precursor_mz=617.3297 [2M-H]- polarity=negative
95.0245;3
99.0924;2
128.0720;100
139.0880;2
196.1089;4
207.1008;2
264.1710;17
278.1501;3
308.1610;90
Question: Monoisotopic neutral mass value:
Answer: 309.1689
Question: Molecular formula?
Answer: C15H23N3O4
Question: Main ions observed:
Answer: 308.1610 C15H22N3O4-, 264.1710 C14H22N3O2-, 196.1089 C9H14N3O2-, 128.0720 C6H10NO2-, 95.0245 C4H3N2O-
Question: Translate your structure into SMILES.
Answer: CC(C)(C)c1noc(CCC(=O)N2CCC(C)(C(=O)O)C2)n1
Question: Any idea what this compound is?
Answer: 1-[3-(3-tert-butyl-1,2,4-oxadiazol-5-yl)propanoyl]-3-methylpyrrolidine-3-carboxylic acid
Question: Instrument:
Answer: Bruker timsTOF Pro 2
Question: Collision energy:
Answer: 60 eV
Question: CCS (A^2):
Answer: 254.1
